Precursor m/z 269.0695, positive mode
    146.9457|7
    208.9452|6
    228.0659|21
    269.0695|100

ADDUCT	[M+Na]+
CANDIDATE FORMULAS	C13H11FN2O2 (-0.7 ppm), C10H15ClF4 (+1.8 ppm), C5H13ClF2N6O (-1.9 ppm), C7H17Cl2FN4 (-4.7 ppm); 11 CHNOPSFCl formulas within 5 ppm
FORMULA	C13H11FN2O2
PRECURSOR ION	C13H11FN2NaO2+
SMILES	O=C(O)c1nn(-c2ccccc2F)c2c1CCC2
INSTRUMENT	Orbitrap ID-X
COLLISION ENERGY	20% (normalized)
